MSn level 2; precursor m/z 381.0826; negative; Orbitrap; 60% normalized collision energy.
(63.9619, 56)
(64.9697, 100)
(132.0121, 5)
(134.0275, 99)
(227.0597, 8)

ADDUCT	[M+Cl]-
CANDIDATE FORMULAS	C13H22N4O3S2 (-0.4 ppm), C12H22Cl2F2N4O (-1.9 ppm), C23H19ClO (+2.2 ppm), C21H18N2OS (-2.3 ppm); 44 CHNOPSFCl formulas within 5 ppm
FORMULA	C13H22N4O3S2
SMILES	CSCC(C)(O)CNc1ccc(S(=O)(=O)NCC2CC2)nn1
NAME	N-(cyclopropylmethyl)-6-{[2-hydroxy-2-methyl-3-(methylsulfanyl)propyl]amino}pyridazine-3-sulfonamide
